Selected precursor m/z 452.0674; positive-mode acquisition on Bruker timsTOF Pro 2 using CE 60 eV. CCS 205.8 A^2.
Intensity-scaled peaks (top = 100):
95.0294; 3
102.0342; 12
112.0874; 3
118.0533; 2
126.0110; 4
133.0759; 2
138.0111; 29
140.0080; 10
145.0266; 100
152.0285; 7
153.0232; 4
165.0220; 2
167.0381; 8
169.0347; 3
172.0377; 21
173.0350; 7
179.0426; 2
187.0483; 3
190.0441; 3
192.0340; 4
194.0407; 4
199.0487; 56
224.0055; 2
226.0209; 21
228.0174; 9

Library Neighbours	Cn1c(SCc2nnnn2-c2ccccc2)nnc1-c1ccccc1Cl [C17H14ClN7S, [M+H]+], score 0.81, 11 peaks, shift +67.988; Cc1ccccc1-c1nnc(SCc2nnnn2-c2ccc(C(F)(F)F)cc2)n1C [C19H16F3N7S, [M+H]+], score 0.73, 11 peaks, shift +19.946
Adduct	[M+H]+
Formula	C18H13ClF3N7S
Rdbe	14
Smiles	Cn1c(SCc2nnnn2-c2ccc(C(F)(F)F)cc2)nnc1-c1ccccc1Cl
